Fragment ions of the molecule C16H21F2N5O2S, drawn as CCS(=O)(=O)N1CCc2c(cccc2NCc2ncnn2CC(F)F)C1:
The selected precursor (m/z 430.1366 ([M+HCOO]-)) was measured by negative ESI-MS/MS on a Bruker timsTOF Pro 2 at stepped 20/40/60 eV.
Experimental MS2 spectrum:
strong (>30%): 93.002 [C2H5O2S-] 344.119 [C16H18N5O2S-] 364.126
medium (5-30%): 63.963 [O2S-] 85.021 108.013
